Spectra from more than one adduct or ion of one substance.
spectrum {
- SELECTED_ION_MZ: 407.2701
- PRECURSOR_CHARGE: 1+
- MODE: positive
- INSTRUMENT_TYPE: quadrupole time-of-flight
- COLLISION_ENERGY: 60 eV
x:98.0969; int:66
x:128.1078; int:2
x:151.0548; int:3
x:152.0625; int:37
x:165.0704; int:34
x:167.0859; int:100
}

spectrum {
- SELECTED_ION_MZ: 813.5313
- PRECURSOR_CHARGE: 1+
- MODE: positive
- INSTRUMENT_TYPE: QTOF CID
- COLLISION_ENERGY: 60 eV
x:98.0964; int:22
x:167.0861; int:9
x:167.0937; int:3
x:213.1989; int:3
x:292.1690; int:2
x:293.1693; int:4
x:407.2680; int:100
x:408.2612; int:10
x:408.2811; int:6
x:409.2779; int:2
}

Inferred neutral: 406.2628 from 407.2701 as [M+H]+, 406.2620 from 813.5313 as [2M+H]+
1. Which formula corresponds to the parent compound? C26H34N2O2
2. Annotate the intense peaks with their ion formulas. from the [M+H]+ precursor, 167.0859 C13H11+, 165.0704 C13H9+, 98.0969 C6H12N+
3. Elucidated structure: CC1CN(CC2CCN(C(=O)C(c3ccccc3)c3ccccc3)CC2)CC(C)O1
4. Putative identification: 1-{4-[(2,6-dimethylmorpholin-4-yl)methyl]piperidin-1-yl}-2,2-diphenylethan-1-one
